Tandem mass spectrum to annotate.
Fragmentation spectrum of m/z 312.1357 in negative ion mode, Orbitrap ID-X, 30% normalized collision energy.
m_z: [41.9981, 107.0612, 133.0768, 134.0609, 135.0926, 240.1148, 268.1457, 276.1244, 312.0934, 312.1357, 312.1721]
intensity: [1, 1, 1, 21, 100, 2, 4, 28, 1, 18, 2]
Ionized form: [M-H]-
Calc. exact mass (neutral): 313.1426
Q: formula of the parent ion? C17H18N3O3-
Label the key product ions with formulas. 268.1457 C16H18N3O-; 135.0926 C8H11N2-; 134.0609 C8H8NO-
Assign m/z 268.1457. C16H18N3O-
What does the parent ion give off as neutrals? CO2 (carbon dioxide) to 268.1457
Which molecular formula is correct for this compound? C17H19N3O3
Determine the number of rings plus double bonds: 10
Predicted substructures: carboxylic acid, amide, benzene ring, imidazole
Molecular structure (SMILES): O=C(Cc1cn2c(n1)CCCC2)NCc1ccc(C(=O)O)cc1
